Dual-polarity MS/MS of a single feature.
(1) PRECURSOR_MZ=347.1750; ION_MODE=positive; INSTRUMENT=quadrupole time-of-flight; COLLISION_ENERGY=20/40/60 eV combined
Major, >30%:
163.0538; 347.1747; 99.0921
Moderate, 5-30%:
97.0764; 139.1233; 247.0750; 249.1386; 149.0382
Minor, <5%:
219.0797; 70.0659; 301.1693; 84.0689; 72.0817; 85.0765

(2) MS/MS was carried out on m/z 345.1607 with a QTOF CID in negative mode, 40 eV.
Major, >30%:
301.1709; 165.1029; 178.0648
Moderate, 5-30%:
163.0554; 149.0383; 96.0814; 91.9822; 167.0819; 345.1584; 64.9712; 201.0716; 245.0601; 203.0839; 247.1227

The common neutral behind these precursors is 346.1677 from 347.1750 as [M+H]+; 346.1680 from 345.1607 as [M-H]-.
MolecularFormula: C14H26N4O4S. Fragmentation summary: from the [M-H]- precursor, 301.1709 C13H25N4O2S-, 178.0648 C5H12N3O2S-, 165.1029 C9H13N2O-, 149.0383 C4H9N2O2S-, 96.0814 C6H10N-. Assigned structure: CN1CCN(S(=O)(=O)N2CCN(C(C(=O)O)C3CC3)CC2)CC1.
